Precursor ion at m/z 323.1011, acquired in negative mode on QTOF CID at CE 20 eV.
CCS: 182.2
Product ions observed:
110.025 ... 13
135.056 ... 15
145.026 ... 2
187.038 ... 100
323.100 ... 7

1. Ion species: [M-H]-
2. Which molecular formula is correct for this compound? C16H15F3N2O2
3. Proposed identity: 4-(1H-pyrrole-2-carbonyl)-2-[4-(trifluoromethyl)phenyl]morpholine
4. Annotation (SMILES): O=C(c1ccc[nH]1)N1CCOC(c2ccc(C(F)(F)F)cc2)C1
